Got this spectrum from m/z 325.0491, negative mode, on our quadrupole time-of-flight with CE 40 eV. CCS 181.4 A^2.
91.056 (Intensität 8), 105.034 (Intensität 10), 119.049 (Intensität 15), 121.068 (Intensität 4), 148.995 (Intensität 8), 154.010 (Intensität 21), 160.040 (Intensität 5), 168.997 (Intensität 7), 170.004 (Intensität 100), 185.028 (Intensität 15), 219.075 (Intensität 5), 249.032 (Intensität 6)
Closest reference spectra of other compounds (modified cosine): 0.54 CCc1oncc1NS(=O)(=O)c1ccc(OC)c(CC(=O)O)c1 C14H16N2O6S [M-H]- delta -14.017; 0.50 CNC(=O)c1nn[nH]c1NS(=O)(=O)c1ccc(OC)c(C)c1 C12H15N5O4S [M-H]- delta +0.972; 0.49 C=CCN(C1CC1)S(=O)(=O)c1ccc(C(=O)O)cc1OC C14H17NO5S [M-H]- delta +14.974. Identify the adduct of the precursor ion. [M-H]-. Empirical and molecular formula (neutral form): C13H14N2O6S. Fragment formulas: 185.028 C8H9O3S-, 170.004 C7H6O3S-, 154.010 C7H6O2S-, 119.049 C8H7O-, 105.034 C7H5O-. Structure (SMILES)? c1(OC)ccc(CC(=O)O)cc1S(=O)(=O)Nc1cnoc1C.
